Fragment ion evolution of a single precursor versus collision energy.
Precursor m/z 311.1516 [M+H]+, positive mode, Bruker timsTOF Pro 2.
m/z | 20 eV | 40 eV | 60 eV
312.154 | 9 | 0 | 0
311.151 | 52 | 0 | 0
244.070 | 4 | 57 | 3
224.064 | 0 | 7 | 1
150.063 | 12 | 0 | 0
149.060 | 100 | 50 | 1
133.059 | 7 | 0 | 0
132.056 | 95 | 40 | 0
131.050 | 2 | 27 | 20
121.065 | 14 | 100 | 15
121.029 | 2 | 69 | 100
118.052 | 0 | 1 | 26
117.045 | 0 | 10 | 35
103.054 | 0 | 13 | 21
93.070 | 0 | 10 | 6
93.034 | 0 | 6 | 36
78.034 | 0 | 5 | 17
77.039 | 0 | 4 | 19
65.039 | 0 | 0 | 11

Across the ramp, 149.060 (C9H9O2+) is the base peak at the low end and 121.029 (C7H5O2+) at the high end.
fragments	149.060 C9H9O2+, 132.056 C7H6N3+, 131.050 C9H7O+, 121.065 C8H9O+, 121.029 C7H5O2+, 117.045 C7H5N2+, 103.054 C8H7+, 93.070 C7H9+
formula	C17H18N4O2
smiles	c1(OCC)ccccc1C(=O)N(C)Cc1nnc2ccccn12
